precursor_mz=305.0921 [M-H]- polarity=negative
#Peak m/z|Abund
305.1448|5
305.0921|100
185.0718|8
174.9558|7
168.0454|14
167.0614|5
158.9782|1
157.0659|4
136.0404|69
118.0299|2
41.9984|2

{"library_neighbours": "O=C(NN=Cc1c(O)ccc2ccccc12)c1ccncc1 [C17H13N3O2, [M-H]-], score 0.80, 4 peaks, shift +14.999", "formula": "C18H14N2O3", "class": "Benzenoids > Naphthalenes > Naphthols and derivatives", "smiles": "O=C(NN=Cc1c(O)ccc2ccccc12)c1ccccc1O", "name": "HNASH", "instrument": "Orbitrap ID-X", "collision_energy": "20% (normalized)"}
